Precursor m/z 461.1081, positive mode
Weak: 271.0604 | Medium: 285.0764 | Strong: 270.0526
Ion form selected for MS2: [M+H]+
Composition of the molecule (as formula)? C22H20O11
Precursor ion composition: C22H21O11+
What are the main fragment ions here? 285.0764 C16H13O5+; 270.0526 C15H10O5+
Which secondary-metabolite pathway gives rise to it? Shikimates and Phenylpropanoids; Flavonoids; Flavones
Assigned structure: COc1c(OC2OC(C(=O)O)C(O)C(O)C2O)cc(O)c2c(=O)cc(-c3ccccc3)oc12
Name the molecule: Wogonoside
Natural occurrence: Scutellaria baicalensis, Scutellaria comosa, Scutellaria scandens, Scutellaria prostrata and 10 more
Which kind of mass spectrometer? Orbitrap ID-X
Energy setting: NCE 60%
